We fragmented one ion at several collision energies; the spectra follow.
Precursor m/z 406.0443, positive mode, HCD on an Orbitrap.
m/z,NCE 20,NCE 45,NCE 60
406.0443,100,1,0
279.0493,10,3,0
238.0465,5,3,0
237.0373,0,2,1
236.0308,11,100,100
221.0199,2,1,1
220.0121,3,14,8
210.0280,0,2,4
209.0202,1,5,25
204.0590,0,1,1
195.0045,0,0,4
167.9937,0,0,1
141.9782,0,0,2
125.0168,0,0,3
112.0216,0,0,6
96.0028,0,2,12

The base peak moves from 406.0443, C18H17ClN3O2S2+, at the lowest energy to 236.0308, C10H10N3S2+, at the highest.
Adduct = [M+H]+
Formula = C18H16ClN3O2S2
Name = GNF-Pf-2618
Smiles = Cc1nc(-c2nc3c(s2)CN(C(=O)COc2ccc(Cl)cc2)CC3)cs1
